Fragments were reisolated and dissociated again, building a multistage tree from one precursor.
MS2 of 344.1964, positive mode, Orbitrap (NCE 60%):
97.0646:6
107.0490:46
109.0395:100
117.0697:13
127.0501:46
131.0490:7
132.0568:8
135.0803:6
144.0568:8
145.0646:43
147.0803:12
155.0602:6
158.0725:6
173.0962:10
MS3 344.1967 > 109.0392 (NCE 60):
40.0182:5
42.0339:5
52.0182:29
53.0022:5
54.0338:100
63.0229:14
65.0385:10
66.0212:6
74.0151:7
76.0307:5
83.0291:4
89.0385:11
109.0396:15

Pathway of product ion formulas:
C19H26N3O3+ -(C14H21NO2)-> C5H5N2O+
ADDUCT	[M+H]+
FORMULA	C19H25N3O3
SMILES	CCOc1ccc(C2(CNC(=O)c3ccn(C)n3)CCOCC2)cc1
NAME	N-{[4-(4-ethoxyphenyl)oxan-4-yl]methyl}-1-methyl-1H-pyrazole-3-carboxamide
